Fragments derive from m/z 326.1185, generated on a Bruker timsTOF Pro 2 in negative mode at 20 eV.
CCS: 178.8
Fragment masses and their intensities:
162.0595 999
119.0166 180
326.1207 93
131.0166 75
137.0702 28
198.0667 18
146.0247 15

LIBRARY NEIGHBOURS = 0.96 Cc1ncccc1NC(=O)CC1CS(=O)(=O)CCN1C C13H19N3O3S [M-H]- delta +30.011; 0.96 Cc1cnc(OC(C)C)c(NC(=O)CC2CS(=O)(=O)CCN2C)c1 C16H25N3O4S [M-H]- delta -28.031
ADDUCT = [M-H]-
NEUTRAL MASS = 327.1253
FORMULA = C14H21N3O4S
SMILES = COc1ncc(C)cc1NC(=O)CC1CS(=O)(=O)CCN1C
